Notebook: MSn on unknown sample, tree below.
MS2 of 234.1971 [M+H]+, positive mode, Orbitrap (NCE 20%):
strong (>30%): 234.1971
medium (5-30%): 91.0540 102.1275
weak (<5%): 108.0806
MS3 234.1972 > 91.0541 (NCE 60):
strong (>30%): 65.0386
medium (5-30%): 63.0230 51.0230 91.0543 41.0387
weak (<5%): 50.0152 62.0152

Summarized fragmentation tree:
C14H24N3+ -(C7H17N3)-> C7H7+
Q: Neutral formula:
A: C14H23N3
Q: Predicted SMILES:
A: CCCCCCNC(N)=NCc1ccccc1
Q: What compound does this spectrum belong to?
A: 1-Benzyl-3-hexylguanidine
